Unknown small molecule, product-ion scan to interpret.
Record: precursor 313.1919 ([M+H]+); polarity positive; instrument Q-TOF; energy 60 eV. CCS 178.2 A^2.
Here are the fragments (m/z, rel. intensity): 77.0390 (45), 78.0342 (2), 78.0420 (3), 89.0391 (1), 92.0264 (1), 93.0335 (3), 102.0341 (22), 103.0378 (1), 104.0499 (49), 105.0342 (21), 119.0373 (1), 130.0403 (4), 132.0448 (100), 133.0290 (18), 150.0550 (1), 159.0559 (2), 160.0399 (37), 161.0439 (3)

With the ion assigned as [M+H]+, the free molecule has mass 313.1919 - 1.0073 = 312.1846.
10 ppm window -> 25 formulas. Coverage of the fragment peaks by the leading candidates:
C19H24N2O2 +2.7 ppm, 96%
C14H25ClN6 +5.4 ppm, 39%
C12H21FN8O +7.6 ppm, 78%
Most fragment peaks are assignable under C19H24N2O2, so it is kept (+2.7 ppm, RDBE 9).
Fragment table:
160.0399 C9H6NO2+, loss of C10H19N
132.0448 C8H6NO+, loss of C11H19NO
105.0342 C7H5O+, loss of C12H20N2O
104.0499 C7H6N+, loss of C12H19NO2
102.0341 C7H4N+, loss of C12H21NO2
77.0390 C6H5+, loss of C13H20N2O2; phenyl
Interpreted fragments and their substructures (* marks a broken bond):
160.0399 *C(=O)Cc1noc2ccccc12
132.0448 *Cc1noc2ccccc12
Result: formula C19H24N2O2, SMILES O=C(Cc1noc2ccccc12)N(C1CCCC1)C1CCCC1
